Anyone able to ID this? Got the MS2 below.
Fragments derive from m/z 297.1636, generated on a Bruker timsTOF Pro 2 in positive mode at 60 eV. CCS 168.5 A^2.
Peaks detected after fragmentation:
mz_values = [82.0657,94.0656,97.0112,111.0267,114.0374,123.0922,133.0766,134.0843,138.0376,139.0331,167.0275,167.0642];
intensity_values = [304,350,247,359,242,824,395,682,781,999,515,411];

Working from [M+H]+: M = 297.1636 - 1.0073 = 296.1563 Da.
24 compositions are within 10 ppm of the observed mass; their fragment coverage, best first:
C15H24N2O2S +1.6 ppm, 100%
C8H21FN8OS +6.8 ppm, 49%
C13H18F2N6 +0.8 ppm, 42%
C15H21FN2O3 +9.1 ppm, 42%
C13H23F3N2S +9.9 ppm, 38%
Preferred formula C15H24N2O2S -- +1.6 ppm, RDBE 5, strongest fragment support.
Peak-by-peak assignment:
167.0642 C8H11N2S+, loss of C7H14O2
138.0376 C7H8NS+, loss of C8H17NO2
114.0374 C5H8NS+, loss of C10H17NO2
82.0657 C5H8N+, loss of C10H17NO2S
Here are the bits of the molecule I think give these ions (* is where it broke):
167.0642 *c1csc(C2CCN(*)CC2)n1
82.0657 *C1CCN(*)CC1
Verdict: CCOC(=O)c1csc(C2CCN(C(C)CC)CC2)n1 (formula C15H24N2O2S).
